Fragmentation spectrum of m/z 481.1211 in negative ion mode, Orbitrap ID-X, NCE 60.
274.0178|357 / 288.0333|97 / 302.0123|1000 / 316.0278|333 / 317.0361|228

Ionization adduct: [M+Cl]-
Write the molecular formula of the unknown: C22H24ClFN4O3
Any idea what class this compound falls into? Benzodiazines
Suggested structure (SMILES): COc1cc2ncnc(Nc3ccc(F)c(Cl)c3)c2cc1OCCCN1CCOCC1
Give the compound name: Gefitinib
